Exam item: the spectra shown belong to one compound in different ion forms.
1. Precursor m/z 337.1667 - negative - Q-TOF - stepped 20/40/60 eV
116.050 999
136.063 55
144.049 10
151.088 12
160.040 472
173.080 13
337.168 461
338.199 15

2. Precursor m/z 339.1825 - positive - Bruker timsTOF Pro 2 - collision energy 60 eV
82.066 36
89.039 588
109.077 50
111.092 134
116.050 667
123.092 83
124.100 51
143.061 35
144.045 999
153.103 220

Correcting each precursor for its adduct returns 338.1740 from 337.1667 as [M-H]-; 338.1752 from 339.1825 as [M+H]+.
Question: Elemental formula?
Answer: C19H22N4O2
Question: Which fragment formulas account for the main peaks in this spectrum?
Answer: from the [M+H]+ precursor, 153.103 C8H13N2O+, 144.045 C9H6NO+, 123.092 C7H11N2+, 116.050 C8H6N+, 111.092 C6H11N2+
Question: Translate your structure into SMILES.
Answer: c12ccccc1[nH]c(C(=O)N1CCOCC1c1c(C)nn(C)c1C)c2
